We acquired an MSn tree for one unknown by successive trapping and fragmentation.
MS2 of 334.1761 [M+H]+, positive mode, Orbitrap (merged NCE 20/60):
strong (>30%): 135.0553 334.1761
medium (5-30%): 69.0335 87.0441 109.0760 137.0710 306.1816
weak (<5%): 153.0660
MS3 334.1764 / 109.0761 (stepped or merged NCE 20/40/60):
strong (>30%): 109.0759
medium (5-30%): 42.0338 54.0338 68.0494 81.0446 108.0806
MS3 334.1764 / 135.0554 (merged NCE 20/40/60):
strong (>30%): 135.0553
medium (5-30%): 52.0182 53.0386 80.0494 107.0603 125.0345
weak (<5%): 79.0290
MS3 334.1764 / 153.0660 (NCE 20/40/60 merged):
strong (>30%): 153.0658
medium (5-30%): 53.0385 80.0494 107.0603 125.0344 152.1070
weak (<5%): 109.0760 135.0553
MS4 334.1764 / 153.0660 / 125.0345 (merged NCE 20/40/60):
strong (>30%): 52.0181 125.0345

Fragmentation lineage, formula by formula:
C17H24N3O4+, minus C11H15NO4 gives C6H9N2+
C17H24N3O4+, minus C10H17NO3 gives C7H7N2O+
FORMULA: C17H23N3O4
SMILES: C(=O)(c1cnc2n1CCC2)N1CCC(C2CCC(C(=O)O)O2)CC1
